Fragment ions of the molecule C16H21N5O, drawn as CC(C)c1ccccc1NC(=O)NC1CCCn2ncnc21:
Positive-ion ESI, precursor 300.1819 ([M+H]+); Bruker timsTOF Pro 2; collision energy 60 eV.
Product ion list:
144.0812 14 C10H10N+
143.0729 2 C10H9N+
122.0717 100 C6H8N3+
120.0812 4 C8H10N+
120.0553 2 C6H6N3+
106.0652 5
95.0610 4 C5H7N2+
94.0654 7 C6H8N+
91.0543 7 C7H7+
78.0338 3 C5H4N+
77.0383 5 C6H5+
70.0652 3 C4H8N+
69.0447 2 C3H5N2+
68.0495 9 C4H6N+
